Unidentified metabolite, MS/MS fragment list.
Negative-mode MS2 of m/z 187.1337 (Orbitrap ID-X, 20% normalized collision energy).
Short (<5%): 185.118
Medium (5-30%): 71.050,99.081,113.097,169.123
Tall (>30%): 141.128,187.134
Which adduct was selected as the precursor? [M-H]-
What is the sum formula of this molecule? C10H20O3
Any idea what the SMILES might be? CCCCCC(O)CCCC(=O)O
Assigned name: 5-hydroxydecanoic acid
